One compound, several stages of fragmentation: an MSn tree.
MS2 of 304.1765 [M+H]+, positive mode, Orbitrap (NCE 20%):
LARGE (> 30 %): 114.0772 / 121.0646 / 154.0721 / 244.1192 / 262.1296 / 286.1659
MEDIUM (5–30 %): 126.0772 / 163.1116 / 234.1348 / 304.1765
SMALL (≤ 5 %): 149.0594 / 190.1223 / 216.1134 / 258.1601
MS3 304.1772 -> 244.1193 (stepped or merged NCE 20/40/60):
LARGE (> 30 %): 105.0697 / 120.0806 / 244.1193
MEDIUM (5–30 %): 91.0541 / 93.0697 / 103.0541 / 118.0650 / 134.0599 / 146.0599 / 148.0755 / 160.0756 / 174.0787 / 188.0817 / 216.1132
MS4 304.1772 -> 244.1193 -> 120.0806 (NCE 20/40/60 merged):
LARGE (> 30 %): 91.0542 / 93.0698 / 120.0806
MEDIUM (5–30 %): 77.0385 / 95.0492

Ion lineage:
C15H22N5O2+ -(C3H8O)-> C12H14N5O+ -(C4H4N4O)-> C8H10N+
- Molecular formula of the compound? C15H21N5O2
- Top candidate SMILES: CCn1nnc(NC(=O)COc2cc(C)ccc2C(C)C)n1
